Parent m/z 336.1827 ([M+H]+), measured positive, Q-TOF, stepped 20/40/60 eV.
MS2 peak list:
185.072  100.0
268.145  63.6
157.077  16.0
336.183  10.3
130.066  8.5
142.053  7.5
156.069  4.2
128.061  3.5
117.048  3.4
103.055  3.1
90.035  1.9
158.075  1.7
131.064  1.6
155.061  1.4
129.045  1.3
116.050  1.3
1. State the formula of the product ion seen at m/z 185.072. C11H9N2O+
2. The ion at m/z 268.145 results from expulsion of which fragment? C3H4N2
3. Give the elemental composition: C19H21N5O
4. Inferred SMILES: Cc1cnn(-c2ccc(C(=O)N3CCCC3Cn3cccn3)cc2)c1
